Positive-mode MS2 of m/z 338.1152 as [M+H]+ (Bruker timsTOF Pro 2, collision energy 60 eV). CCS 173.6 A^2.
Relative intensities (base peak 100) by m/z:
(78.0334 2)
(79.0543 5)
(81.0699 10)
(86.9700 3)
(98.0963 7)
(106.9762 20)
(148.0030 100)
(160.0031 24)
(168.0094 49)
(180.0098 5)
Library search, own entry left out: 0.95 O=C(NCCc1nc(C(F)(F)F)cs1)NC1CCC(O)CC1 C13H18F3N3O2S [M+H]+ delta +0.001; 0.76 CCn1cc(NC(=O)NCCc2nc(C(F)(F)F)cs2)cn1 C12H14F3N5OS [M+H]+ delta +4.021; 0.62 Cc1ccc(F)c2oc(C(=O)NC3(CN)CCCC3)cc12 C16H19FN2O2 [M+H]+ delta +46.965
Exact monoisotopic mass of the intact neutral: 337.1072
Proposed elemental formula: C13H18F3N3O2S
Structural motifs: alcohol; urea; thiazole; trifluoromethyl
Report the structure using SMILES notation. C1CCC(O)C(NC(=O)NCCc2nc(C(F)(F)F)cs2)C1
